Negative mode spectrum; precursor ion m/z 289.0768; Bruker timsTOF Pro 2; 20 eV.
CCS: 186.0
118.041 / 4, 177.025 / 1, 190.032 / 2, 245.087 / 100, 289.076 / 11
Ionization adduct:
[M-H]-
MONOISOTOPIC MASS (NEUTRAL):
290.0837
Formula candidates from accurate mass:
C13H14N4O2S (+1.1 ppm), C10H12F2N4O4 (+4.9 ppm), C18H11FN2O (-5.0 ppm); 49 CHNOPSFCl formulas within 10 ppm
Based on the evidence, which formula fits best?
C13H14N4O2S
State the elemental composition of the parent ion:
C13H13N4O2S-
Assigned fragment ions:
245.087 C12H13N4S-
Detected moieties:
carboxylic acid; pyridine; piperidine
SMILES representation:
O=C(O)C1CCCN(c2nnc(-c3ccccn3)s2)C1
